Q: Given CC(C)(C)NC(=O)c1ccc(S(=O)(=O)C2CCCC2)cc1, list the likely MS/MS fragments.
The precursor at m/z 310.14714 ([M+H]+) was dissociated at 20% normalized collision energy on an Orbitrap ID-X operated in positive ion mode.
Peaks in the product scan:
{57.06974, 2%};{79.02106, 3%};{95.08543, 3%};{186.02200, 9%};{250.04767, 11%};{254.08464, 100%};{310.14728, 3%}
